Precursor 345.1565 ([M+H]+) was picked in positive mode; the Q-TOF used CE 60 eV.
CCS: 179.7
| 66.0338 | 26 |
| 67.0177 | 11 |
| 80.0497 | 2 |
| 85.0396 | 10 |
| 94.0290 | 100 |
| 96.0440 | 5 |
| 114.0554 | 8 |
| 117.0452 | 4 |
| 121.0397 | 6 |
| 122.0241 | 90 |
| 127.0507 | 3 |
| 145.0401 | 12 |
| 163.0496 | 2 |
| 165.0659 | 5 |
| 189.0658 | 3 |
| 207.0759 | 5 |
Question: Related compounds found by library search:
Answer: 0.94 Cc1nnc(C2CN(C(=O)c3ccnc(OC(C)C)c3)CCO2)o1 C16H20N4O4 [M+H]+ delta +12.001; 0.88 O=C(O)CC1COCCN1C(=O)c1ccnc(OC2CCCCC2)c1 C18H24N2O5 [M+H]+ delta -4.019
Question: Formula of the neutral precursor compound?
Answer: C17H20N4O4
Question: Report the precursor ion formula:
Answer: C17H21N4O4+
Question: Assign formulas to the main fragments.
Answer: 145.0401 C8H5N2O+, 122.0241 C6H4NO2+, 121.0397 C6H5N2O+, 114.0554 C5H8NO2+, 94.0290 C5H4NO+, 85.0396 C3H5N2O+, 67.0177 C4H3O+, 66.0338 C4H4N+
Question: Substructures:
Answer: amide; pyridine; morpholine
Question: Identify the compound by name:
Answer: 4-(2-cyclobutoxypyridine-4-carbonyl)-2-(5-methyl-1,3,4-oxadiazol-2-yl)morpholine
Question: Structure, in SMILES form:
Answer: Cc1nnc(C2CN(C(=O)c3ccnc(OC4CCC4)c3)CCO2)o1
